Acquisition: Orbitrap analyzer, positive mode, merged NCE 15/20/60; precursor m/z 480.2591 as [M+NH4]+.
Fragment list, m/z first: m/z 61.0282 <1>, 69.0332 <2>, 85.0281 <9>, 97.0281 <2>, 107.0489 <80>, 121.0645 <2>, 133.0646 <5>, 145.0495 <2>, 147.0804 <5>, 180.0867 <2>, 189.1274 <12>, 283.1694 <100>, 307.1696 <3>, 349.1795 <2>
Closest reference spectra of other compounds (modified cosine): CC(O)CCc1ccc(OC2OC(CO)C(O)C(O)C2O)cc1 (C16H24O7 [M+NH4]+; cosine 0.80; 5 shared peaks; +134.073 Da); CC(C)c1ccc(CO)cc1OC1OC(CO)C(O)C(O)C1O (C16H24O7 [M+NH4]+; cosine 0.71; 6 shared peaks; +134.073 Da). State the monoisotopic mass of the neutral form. 462.2254. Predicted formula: C25H34O8. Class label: Linear diarylheptanoids. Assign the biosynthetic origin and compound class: Shikimates and Phenylpropanoids / Diarylheptanoids / Linear diarylheptanoids. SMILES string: OCC1OC(OC(CCCCc2ccc(O)cc2)CCc2ccc(O)cc2)C(O)C(O)C1O. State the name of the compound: (2r,3r,4s,5s,6r)-2-[1,7-bis(4-hydroxyphenyl)heptan-3-yloxy]-6-(hydroxymethyl)oxane-3,4,5-triol. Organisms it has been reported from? Parthenocissus tricuspidata, Acer maximowiczianum, Betula platyphylla, Betula pendula and others.
